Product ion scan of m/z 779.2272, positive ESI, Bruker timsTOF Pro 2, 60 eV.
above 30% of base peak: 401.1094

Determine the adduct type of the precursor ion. [2M+Na]+
Which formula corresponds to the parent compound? C19H17F3N2O3
SMILES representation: O=C(CCN1C(=O)COc2ccccc21)N(CC(F)(F)F)c1ccccc1
Which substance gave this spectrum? 3-(3-oxo-3,4-dihydro-2H-1,4-benzoxazin-4-yl)-N-phenyl-N-(2,2,2-trifluoroethyl)propanamide
